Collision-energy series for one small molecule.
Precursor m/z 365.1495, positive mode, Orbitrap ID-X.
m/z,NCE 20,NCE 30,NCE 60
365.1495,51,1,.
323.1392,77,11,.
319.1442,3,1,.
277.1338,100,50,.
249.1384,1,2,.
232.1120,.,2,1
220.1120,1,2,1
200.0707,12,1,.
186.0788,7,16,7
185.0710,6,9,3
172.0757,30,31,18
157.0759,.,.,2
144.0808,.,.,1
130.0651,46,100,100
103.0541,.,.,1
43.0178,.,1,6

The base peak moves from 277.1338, C18H17N2O+, at the lowest energy to 130.0651, C9H8N+, at the highest.
adduct: [M+H]+
fragments: 323.1392 C19H19N2O3+, 277.1338 C18H17N2O+, 200.0707 C12H10NO2+, 186.0788 C11H10N2O+, 172.0757 C11H10NO+, 130.0651 C9H8N+
formula: C21H20N2O4
class: Organic acids and derivatives > Carboxylic acids and derivatives > Amino acids, peptides, and analogues
name: EiM08-11072
smiles: CC(=O)c1cn(CC(=O)NC(Cc2ccccc2)C(=O)O)c2ccccc12
